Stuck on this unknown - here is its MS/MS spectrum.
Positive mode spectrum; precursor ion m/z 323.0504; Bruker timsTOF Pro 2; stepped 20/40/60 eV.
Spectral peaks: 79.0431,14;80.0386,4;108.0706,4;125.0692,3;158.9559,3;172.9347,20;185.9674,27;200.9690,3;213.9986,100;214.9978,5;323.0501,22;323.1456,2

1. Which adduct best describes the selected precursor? [M+H]+
2. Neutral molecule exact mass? 322.0429
3. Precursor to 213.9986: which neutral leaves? C6H7NO
4. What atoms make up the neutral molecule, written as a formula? C13H15BrN4O
5. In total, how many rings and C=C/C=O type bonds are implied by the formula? 8
6. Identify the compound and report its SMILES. CCn1ncc(Br)c1C(=O)N(C)c1ccnc(C)c1
